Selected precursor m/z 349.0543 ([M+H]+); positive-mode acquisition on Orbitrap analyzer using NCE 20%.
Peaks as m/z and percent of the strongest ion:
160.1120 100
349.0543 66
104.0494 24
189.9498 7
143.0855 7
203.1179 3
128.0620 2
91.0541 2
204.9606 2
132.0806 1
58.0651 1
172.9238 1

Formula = C16H17BrN2O2
Smiles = CCCCC(=NNC(=O)c1ccc(Br)o1)c1ccccc1
